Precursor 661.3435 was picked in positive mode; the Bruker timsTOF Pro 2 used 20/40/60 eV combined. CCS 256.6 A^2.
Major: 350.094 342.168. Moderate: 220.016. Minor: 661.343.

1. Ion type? [2M+Na]+
2. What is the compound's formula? C18H25NO4
3. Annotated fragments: 342.168 C18H25NNaO4+
4. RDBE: 7
5. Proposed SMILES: COC1CC(CO)N(C(=O)COc2ccc3c(c2)CCCC3)C1
6. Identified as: 1-[(2S,4R)-2-(hydroxymethyl)-4-methoxypyrrolidin-1-yl]-2-(5,6,7,8-tetrahydronaphthalen-2-yloxy)ethan-1-one
